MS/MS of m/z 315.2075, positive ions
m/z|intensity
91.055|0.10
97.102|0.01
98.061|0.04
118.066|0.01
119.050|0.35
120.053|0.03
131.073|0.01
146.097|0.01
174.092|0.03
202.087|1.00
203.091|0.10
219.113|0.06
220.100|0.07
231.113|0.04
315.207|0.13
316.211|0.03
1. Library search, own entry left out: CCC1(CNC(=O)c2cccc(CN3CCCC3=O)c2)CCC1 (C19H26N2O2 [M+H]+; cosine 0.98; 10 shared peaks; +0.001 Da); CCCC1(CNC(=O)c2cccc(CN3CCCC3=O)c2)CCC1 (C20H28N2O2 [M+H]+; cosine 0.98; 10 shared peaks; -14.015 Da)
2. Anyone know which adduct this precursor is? [M+H]+
3. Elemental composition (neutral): C19H26N2O2
4. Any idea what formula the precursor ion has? C19H27N2O2+
5. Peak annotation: 219.113 C12H15N2O2+; 202.087 C12H12NO2+; 119.050 C8H7O+; 98.061 C5H8NO+; 91.055 C7H7+
6. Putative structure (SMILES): CC(C)C1(CNC(=O)c2cccc(CN3CCCC3=O)c2)CC1
7. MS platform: Bruker timsTOF Pro 2
8. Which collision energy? 20/40/60 eV combined
9. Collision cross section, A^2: 179.6
